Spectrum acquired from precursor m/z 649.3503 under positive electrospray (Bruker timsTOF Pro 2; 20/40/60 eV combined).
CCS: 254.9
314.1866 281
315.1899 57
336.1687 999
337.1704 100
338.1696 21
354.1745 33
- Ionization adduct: [2M+Na]+
- Monoisotopic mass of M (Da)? 313.1790
- Proposed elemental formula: C18H23N3O2
